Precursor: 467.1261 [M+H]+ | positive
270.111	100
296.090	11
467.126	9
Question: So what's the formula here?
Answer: C22H21F3N2O4S
Question: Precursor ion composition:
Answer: C22H22F3N2O4S+
Question: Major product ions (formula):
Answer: 270.111 C14H15F3NO+
Question: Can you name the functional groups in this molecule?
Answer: amide, sulfone, alcohol, benzene ring, trifluoromethyl
Question: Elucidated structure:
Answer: n1(CCO)cc(C(=O)Nc2ccc(S(C)(=O)=O)cc2)c(C)c1-c1ccccc1C(F)(F)F
Question: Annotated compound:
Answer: Esaxerenone
Question: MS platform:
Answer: Orbitrap ID-X
Question: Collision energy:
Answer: NCE 20
